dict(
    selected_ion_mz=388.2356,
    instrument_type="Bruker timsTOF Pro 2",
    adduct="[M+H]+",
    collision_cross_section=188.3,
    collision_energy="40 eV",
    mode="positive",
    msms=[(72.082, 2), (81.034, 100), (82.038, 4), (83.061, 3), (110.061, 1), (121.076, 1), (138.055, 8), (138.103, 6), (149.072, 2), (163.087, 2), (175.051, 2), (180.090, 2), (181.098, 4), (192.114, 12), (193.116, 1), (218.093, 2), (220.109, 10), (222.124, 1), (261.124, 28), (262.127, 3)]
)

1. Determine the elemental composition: C20H29N5O3
2. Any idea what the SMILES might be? CCN1C(=O)CC(C(=O)N(CCN(C)C)Cc2ccco2)C1c1nccn1C
